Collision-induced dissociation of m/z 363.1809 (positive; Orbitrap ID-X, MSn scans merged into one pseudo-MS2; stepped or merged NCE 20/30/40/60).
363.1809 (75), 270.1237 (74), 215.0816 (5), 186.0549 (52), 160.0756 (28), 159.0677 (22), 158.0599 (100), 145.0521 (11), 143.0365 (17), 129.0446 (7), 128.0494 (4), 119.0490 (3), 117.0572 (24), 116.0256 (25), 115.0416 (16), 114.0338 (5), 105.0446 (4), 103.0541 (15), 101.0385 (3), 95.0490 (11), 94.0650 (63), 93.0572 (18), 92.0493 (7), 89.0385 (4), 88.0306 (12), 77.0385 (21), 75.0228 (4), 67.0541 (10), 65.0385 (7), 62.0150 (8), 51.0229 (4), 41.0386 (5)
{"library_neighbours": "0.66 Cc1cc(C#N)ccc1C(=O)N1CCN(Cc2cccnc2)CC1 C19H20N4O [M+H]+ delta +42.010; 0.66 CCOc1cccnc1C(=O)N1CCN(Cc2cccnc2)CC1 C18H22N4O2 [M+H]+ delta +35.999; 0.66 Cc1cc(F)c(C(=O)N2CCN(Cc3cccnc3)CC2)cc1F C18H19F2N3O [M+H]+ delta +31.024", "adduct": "[M+H]+", "formula": "C21H22N4O2", "smiles": "N1(Cc2cccnc2)CCN(C(=O)c2ccnc3ccc(OC)cc23)CC1"}
